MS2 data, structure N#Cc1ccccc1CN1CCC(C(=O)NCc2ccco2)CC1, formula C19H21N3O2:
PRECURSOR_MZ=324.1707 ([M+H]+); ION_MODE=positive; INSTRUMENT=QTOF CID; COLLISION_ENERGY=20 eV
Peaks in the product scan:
strong (>30%): 227.119 [C14H15N2O+] 324.171 [C19H22N3O2+]
medium (5-30%): 81.034 [C5H5O+] 242.129 [C14H16N3O+]
weak (<5%): 199.123 [C13H15N2+]
